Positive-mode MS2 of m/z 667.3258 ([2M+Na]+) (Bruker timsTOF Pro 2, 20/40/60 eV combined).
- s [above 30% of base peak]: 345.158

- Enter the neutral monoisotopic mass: 322.1681
- Best-fit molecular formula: C20H22N2O2
